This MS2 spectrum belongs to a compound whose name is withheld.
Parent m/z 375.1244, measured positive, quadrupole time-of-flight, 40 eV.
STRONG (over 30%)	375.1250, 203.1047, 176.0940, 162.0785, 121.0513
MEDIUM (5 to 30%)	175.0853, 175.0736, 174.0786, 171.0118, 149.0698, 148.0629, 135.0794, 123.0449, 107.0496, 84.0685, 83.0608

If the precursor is [M+H]+, then M = 375.1244 - 1.0073 = 374.1171 Da.
Elemental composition C16H18N6O3S (+2.7 ppm, RDBE 11), picked from 126 formulas within 10 ppm.
Explaining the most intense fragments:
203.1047 C9H11N6+, loss of C7H8O3S
176.0940 C8H10N5+, loss of C8H9NO3S
175.0736 C7H7N6+, loss of C9H12O3S
171.0118 C7H7O3S+, loss of C9H12N6
162.0785 C7H8N5+, loss of C9H11NO3S
148.0629 C6H6N5+, loss of C10H13NO3S
121.0513 C5H5N4+, loss of C11H14N2O3S
107.0496 C7H7O+, loss of C9H12N6O2S
84.0685 C4H8N2+, loss of C12H11N4O3S
Parts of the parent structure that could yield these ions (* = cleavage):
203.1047 *N1CCN(c2ccc3nncn3n2)CC1
171.0118 *S(=O)(=O)c1ccc(OC)cc1
121.0513 *c1ccc2nncn2n1
107.0496 *c1ccc(OC)cc1
Record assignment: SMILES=COc1ccc(S(=O)(=O)N2CCN(c3ccc4nncn4n3)CC2)cc1; formula=C16H18N6O3S
